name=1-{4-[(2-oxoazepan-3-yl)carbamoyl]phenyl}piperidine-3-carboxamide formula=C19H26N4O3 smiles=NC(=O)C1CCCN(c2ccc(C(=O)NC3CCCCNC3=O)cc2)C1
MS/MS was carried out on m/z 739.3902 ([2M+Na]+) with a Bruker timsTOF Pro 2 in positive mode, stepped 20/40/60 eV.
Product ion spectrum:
m/z|Intensität|Zuordnung
381.190|100|C19H26N4NaO3+
231.117|9|
216.044|7|
118.087|3|
CCS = 204.3
